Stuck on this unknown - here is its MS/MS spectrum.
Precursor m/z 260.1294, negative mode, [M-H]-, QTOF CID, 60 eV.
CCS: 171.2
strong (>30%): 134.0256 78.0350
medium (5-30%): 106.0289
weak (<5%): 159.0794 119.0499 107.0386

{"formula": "C15H19NO3", "smiles": "O=C(Nc1ccc(OC2COC2)cc1)C1CCCC1"}
